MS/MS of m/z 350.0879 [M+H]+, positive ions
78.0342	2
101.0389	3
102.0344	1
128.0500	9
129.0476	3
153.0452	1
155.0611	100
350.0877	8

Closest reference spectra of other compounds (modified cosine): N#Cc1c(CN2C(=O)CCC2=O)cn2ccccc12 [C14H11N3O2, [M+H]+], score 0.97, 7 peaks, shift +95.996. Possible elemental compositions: C17H19NO3S2 (0.0 ppm), C18H12FN5S (+2.5 ppm), C14H17F2NO5S (+3.1 ppm), C14H20FNO4S2 (-3.3 ppm); 96 CHNOPSFCl formulas within 10 ppm. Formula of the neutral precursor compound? C18H12FN5S. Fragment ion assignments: 155.0611 C10H7N2+, 128.0500 C9H6N+, 101.0389 C8H5+. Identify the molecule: 2-({[5-(2-fluorophenyl)-4H-1,2,4-triazol-3-yl]sulfanyl}methyl)indolizine-1-carbonitrile. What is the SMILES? N#Cc1c(CSc2nnc(-c3ccccc3F)[nH]2)cn2ccccc12. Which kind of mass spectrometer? Bruker timsTOF Pro 2. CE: stepped 20/40/60 eV. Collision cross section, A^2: 178.1.
